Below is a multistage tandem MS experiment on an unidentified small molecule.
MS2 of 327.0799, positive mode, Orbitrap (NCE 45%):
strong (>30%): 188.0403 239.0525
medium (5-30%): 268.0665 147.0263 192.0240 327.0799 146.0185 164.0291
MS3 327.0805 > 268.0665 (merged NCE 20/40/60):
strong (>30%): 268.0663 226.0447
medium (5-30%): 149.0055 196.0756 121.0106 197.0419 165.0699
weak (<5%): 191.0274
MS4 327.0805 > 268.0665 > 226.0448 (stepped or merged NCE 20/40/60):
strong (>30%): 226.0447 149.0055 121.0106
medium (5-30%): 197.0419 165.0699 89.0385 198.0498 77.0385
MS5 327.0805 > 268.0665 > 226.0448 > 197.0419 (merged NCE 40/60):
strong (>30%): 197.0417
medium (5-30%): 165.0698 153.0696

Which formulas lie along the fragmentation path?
C17H15N2O3S+ -(C2H3O2)-> C15H12N2OS+ -(CH2N2)-> C14H10OS+ -(CHO)-> C13H9S+
- In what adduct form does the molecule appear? [M+H]+
- State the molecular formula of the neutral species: C17H14N2O3S
- Candidate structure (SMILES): Nc1nc(-c2ccc(Oc3ccccc3)cc2)c(CC(=O)O)s1
